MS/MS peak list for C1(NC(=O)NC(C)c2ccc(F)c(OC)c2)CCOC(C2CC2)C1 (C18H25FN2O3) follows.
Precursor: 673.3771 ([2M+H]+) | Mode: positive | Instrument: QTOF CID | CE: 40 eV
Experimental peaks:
74.0605[37] "C3H8NO+";83.0501[33] "C5H7O+";107.0867[98]
153.0685[45];213.1025[100] "C13H13N2O+"
